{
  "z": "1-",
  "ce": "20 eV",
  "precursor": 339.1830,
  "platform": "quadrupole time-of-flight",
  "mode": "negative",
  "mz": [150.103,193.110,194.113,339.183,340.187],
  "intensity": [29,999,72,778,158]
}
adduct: [M-H]-
candidate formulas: C19H24N4O2 (+1.0 ppm), C16H25FN4O3 (-2.3 ppm), C19H32OS2 (+2.4 ppm), C11H29ClN8S (-6.4 ppm), C16H28N4O2S (-8.9 ppm); 38 CHNOPSFCl formulas within 10 ppm
formula: C19H24N4O2
smiles: Cc1ccc(CCC(=O)N2CCCC(c3cc(C(N)=O)[nH]n3)C2)cc1
